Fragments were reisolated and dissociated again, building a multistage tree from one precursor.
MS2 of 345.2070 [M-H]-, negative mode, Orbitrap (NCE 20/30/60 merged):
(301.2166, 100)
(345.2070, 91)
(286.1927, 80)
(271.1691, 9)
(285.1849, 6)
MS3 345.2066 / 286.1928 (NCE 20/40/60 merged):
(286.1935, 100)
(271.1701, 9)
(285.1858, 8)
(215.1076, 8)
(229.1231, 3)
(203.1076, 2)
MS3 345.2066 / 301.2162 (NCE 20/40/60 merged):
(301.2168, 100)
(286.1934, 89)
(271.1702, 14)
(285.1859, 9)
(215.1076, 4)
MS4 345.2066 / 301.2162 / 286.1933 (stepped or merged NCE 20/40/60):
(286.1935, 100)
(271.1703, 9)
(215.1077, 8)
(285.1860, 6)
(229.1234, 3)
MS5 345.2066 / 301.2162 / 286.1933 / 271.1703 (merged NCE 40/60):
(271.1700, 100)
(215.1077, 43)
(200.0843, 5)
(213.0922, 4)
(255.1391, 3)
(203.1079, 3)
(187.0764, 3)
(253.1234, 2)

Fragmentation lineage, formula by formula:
C21H29O4-, minus C2H3O2 gives C19H26O2-
C21H29O4-, minus CO2 gives C20H29O2-, minus CH3 gives C19H26O2-, minus CH3 gives C18H23O2-
Anyone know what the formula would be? C21H30O4
NPClassifier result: Terpenoids / Diterpenoids
Annotated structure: COc1c(C(C)C)cc2c(c1O)C1(C(=O)O)CCCC(C)(C)C1CC2
Name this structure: 12-O-Methylcarnosic acid
